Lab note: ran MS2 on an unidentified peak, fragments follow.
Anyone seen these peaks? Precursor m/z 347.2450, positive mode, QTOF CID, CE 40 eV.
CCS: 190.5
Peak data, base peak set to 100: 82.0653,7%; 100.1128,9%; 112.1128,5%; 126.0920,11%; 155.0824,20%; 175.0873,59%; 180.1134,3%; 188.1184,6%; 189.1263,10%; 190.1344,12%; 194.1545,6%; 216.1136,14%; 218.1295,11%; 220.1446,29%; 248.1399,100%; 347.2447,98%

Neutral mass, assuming [M+H]+: 347.2450 - 1.0073 = 346.2377 Da.
Candidates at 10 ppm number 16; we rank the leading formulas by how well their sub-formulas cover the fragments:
C19H30N4O2 +2.4 ppm, 100%
C9H28F2N10O2 +3.6 ppm, 68%
C14H31ClN8 +4.9 ppm, 68%
C17H29F3N4 +9.5 ppm, 61%
C12H27FN10O +6.9 ppm, 60%
Alternative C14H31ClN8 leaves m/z 126.0920 unexplained; C19H30N4O2 annotates it as C7H12NO+.
Result: C19H30N4O2 explains the most MS/MS signal at +2.4 ppm, RDBE 7.
Working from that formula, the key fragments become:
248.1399 C13H18N3O2+, loss of C6H13N
220.1446 C12H18N3O+, loss of C7H13NO
218.1295 C12H16N3O+, loss of C7H15NO
216.1136 C12H14N3O+, loss of C7H17NO
190.1344 C11H16N3+, loss of C8H15NO2
175.0873 C10H11N2O+, loss of C9H20N2O
126.0920 C7H12NO+, loss of C12H19N3O
100.1128 C6H14N+, loss of C13H17N3O2
82.0653 C5H8N+, loss of C14H23N3O2
Which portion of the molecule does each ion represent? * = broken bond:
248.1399 *C(=O)C1CCCN(c2cc(C)nc(COC)n2)C1
220.1446 *C1CCCN(c2cc(C)nc(COC)n2)C1
218.1295 *C1CCCN(c2cc(C)nc(COC)n2)C1
216.1136 *Cc1nc(C)cc(N2CCCC(C(*)=O)C2)n1
Correct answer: O=C(C1CCCN(c2cc(C)nc(COC)n2)C1)N1CCC(C)CC1 with formula C19H30N4O2
